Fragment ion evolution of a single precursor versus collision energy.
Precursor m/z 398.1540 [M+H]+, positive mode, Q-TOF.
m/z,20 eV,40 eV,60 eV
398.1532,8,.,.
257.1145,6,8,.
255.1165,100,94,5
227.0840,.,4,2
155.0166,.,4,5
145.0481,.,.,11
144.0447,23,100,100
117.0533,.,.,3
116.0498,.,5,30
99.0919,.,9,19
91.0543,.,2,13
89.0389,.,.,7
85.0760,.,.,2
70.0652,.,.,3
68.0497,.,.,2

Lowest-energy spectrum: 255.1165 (C12H19N2O2S+) on top. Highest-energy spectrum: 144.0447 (C9H6NO+) on top.
Question: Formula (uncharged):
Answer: C21H23N3O3S
Question: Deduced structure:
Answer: Cc1ccc(S(=O)(=O)N2CCCN(C(=O)c3c[nH]c4ccccc34)CC2)cc1
